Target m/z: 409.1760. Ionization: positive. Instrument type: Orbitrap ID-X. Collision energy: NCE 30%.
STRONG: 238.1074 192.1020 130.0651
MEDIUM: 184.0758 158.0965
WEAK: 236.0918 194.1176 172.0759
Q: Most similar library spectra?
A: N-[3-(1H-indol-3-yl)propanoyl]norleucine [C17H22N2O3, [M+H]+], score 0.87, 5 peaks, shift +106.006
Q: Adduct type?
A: [M+H]+
Q: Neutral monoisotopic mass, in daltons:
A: 408.1685
Q: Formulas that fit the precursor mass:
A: C14H26FN6O5P (+0.2 ppm), C23H24N2O5 (+0.5 ppm), C16H21F5N6O (-2.4 ppm), C11H27F2N6O6P (-2.6 ppm), C16H26F6N2OS (+4.2 ppm); 70 CHNOPSFCl formulas within 5 ppm
Q: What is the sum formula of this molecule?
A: C23H24N2O5
Q: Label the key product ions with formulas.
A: 238.1074 C12H16NO4+; 236.0918 C12H14NO4+; 194.1176 C11H16NO2+; 192.1020 C11H14NO2+; 184.0758 C12H10NO+; 172.0759 C11H10NO+; 130.0651 C9H8N+
Q: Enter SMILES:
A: COc1cc2c(cc1OC)CN(C(=O)CCc1c[nH]c3ccccc13)C(C(=O)O)C2
